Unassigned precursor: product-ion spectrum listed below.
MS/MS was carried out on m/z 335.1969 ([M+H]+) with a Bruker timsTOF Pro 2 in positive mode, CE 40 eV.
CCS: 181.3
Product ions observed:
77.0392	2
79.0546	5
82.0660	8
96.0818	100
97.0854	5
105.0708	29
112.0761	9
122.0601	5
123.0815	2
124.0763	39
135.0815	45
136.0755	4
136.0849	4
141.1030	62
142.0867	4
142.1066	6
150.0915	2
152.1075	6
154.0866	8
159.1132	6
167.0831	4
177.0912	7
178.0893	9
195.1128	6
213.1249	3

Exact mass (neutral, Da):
334.1893
What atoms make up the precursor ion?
C18H27N2O4+
Major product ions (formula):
141.1030 C7H13N2O+, 135.0815 C9H11O+, 124.0763 C7H10NO+, 105.0708 C8H9+, 96.0818 C6H10N+
m/z 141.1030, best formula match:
C7H13N2O+
Loss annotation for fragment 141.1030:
C11H14O3
State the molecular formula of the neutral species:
C18H26N2O4
From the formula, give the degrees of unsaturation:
7
Which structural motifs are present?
amide, alcohol, benzene ring, piperidine
Which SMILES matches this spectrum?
Cc1cccc(C)c1OCCC(=O)N1CCCC(O)(CC(N)=O)C1
